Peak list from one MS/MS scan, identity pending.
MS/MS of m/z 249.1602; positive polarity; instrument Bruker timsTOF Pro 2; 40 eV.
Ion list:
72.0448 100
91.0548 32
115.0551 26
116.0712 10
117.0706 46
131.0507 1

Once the [M+H]+ adduct is accounted for, M = 249.1602 - 1.0073 = 248.1529 Da.
10 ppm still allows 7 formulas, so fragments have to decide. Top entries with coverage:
C7H20N8S -1.0 ppm, 47%
C14H20N2O2 +1.8 ppm, 100%
C11H21FN2O3 -2.8 ppm, 52%
C9H21ClN6 +5.2 ppm, 47%
C7H17FN8O +8.0 ppm, 85%
Record: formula C14H20N2O2; mass accuracy +1.8 ppm; RDBE 6; chosen by fragment support.
Reading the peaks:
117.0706 C9H9+, loss of C5H12N2O2
116.0712 C5H10NO2+, loss of C9H11N
115.0551 C9H7+, loss of C5H14N2O2
91.0548 C7H7+, loss of C7H14N2O2; benzyl/tropylium
72.0448 C3H6NO+, loss of C11H15NO
Compound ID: 2-benzyl-N,N-dimethylmorpholine-4-carboxamide; molecular formula C14H20N2O2; SMILES CN(C)C(=O)N1CCOC(Cc2ccccc2)C1
Isomeric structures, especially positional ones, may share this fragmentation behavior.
